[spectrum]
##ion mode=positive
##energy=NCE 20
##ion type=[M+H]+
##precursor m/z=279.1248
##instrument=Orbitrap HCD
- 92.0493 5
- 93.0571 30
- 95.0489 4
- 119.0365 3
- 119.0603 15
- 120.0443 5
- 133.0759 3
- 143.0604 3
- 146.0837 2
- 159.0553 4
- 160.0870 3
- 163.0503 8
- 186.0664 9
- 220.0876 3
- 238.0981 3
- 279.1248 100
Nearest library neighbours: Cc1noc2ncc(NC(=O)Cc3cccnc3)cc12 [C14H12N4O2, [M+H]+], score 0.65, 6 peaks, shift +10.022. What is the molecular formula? C16H14N4O. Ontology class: Organic acids and derivatives > Carboxylic acids and derivatives > Amino acids, peptides, and analogues. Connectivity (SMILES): c1cccc(N2N=C(C)C(N=Nc3ccccc3)C2=O)c1.
